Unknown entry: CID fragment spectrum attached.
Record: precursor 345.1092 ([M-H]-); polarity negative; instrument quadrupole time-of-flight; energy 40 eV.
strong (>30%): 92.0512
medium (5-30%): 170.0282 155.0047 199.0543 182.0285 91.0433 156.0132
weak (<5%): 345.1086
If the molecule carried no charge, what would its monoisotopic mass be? 346.1163. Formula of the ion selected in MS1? C15H19F2N2O3S-. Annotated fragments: 199.0543 C8H11N2O2S-; 182.0285 C8H8NO2S-; 170.0282 C7H8NO2S-. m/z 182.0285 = C8H8NO2S-. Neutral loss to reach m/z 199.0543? C7H8F2O. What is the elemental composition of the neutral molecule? C15H20F2N2O3S. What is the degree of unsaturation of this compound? 6. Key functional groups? amide, aniline nitrogen, sulfonamide, benzene ring. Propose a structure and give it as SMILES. O=C(NCCS(=O)(=O)Nc1ccccc1)C1CCC(F)(F)CC1.
